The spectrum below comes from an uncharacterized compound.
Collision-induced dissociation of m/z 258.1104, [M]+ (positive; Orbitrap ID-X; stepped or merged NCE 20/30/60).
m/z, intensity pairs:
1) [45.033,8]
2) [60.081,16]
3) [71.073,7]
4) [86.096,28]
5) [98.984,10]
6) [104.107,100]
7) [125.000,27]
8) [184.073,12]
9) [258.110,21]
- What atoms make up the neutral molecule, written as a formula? C8H21NO6P+
- Putative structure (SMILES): C(OP(=O)(O)OCC[N+](C)(C)C)C(O)CO
- What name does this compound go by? Choline Alfoscerate
